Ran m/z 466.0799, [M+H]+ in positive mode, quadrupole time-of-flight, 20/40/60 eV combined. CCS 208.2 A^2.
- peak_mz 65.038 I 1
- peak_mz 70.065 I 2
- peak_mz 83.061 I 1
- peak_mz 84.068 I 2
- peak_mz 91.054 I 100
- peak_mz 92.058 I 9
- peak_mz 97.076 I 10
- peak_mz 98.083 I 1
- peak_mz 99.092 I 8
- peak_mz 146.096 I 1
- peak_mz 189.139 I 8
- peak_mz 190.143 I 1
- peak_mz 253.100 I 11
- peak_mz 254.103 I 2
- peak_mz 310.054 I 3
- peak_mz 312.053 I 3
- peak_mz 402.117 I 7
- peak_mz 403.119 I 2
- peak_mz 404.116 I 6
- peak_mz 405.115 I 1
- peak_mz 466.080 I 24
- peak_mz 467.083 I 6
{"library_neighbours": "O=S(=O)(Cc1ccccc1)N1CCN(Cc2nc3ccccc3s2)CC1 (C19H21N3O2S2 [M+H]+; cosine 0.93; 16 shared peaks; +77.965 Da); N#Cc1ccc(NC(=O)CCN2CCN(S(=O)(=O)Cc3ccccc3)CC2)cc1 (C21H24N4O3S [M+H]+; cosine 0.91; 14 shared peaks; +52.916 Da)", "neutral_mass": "465.0722", "formula": "C20H24BrN3O3S", "precursor_ion": "C20H25BrN3O3S+", "fragments": "253.100 C12H17N2O2S+, 97.076 C5H9N2+, 91.054 C7H7+", "diagnostic_ions": "91.054 = benzyl/tropylium", "smiles": "Cc1cc(Br)ccc1NC(=O)CN1CCN(S(=O)(=O)Cc2ccccc2)CC1", "name": "N-(4-bromo-2-methylphenyl)-2-(4-phenylmethanesulfonylpiperazin-1-yl)acetamide"}
